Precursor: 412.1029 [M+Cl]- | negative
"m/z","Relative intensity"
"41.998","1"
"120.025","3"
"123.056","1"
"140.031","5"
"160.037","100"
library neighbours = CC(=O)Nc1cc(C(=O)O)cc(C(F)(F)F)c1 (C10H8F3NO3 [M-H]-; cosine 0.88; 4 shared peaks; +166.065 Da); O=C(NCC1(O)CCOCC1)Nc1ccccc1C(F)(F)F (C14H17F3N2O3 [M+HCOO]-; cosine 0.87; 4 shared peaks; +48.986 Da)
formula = C19H18F3N3O2
fragments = 160.037 C7H5F3N-, 140.031 C7H4F2N-
smiles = N(C(=O)NCC1CC(=O)N(c2ccccc2)C1)c1ccccc1C(F)(F)F
instrument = Orbitrap ID-X
collision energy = 60% (normalized)
